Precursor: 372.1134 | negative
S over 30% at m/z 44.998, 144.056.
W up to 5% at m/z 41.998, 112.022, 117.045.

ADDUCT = [M+HCOO]-
CANDIDATE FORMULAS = C16H17N5OS (-0.6 ppm), C17H23Cl2NO (-1.4 ppm), C11H21NO10 (-4.1 ppm), C14H24Cl2FNO2 (-4.9 ppm); 25 CHNOPSFCl formulas within 5 ppm
FORMULA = C16H17N5OS
SMILES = O=C(NCCn1cc(-c2ccncc2)cn1)NCc1cccs1
INSTRUMENT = Orbitrap ID-X
COLLISION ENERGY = NCE 60
